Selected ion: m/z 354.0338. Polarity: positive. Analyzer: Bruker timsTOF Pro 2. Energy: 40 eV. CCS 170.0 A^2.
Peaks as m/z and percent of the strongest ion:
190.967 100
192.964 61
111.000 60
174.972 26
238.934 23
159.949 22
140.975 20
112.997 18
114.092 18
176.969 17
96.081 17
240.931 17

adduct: [M+H]+
formula: C13H17Cl2NO4S
groups: alcohol; methoxy; sulfonamide; benzene ring; pyrrolidine; aryl chloride
smiles: COc1ccc(S(=O)(=O)N2CC(C)C(CO)C2)c(Cl)c1Cl
